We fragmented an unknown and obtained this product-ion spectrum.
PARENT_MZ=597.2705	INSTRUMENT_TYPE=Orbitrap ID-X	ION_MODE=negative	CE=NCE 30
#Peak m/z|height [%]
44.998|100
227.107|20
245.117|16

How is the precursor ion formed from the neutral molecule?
[M+HCOO]-
Write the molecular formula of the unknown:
C32H40O8
Enter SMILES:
C=C1C(=O)OC2C1CCC(C)(O)C13C=CC(C)(C21)C1(C3)C(=O)OC2C3C(C)=CCC3C(C)(O)CC(OC(C)=O)C21
Which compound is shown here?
Handelin
